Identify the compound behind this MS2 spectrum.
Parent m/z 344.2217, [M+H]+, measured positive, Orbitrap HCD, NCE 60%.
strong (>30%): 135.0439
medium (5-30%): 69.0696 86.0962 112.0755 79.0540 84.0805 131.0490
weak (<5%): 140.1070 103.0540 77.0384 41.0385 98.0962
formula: C21H29NO3
class: Organoheterocyclic compounds / Benzodioxoles
np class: Alkaloids / Lysine alkaloids / Piperidine alkaloids
name: Piperoleine B
smiles: O=C(CCCCCCC=Cc1ccc2c(c1)OCO2)N1CCCCC1
main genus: Piper
